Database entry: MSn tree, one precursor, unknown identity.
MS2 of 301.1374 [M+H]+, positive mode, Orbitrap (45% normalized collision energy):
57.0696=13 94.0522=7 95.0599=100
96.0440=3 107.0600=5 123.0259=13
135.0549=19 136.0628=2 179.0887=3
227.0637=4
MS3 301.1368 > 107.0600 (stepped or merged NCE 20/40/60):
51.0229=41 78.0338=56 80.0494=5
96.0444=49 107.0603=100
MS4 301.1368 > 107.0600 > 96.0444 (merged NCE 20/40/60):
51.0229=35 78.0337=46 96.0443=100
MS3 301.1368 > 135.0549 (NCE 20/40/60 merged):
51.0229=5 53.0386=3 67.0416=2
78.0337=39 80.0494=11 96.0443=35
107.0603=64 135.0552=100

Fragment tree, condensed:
C17H21N2OS+ -(C11H14OS)-> C6H7N2+
C17H21N2OS+ -(C10H14S)-> C7H7N2O+
Question: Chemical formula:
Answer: C17H20N2OS
Question: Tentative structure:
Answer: c1cc(C(C)(C)C)ccc1SCC(=O)Nc1ccccn1
